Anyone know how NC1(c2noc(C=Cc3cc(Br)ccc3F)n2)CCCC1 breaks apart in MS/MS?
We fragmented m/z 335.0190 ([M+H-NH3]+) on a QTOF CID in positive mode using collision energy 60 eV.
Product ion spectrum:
tall | 120.037 [C8H5F+] 120.032 [C6H4N2O+]
medium | 206.953 198.963 178.948 [C8H4Br+] 136.077
short | 185.050 145.961 95.061
